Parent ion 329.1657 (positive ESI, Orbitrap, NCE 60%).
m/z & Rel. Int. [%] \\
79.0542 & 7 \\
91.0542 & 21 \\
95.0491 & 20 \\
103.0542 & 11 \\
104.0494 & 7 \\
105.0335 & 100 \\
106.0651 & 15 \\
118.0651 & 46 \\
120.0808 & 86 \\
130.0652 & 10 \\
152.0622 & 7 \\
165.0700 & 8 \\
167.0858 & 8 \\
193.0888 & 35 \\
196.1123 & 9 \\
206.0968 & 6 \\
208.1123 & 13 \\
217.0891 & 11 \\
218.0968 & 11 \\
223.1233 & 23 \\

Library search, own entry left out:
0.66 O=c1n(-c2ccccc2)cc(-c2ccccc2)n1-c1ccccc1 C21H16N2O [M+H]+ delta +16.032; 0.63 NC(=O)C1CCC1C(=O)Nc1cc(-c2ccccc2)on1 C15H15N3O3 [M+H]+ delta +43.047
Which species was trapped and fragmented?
[M+H]+
Predicted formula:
C22H20N2O
Diagnostic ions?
105.0335 = benzoyl
Elucidated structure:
O=C(c1ccccc1)C1N(c2ccccc2)CCN1c1ccccc1
What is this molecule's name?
(1,3-Diphenyl-2-imidazolidinyl)(phenyl)methanone
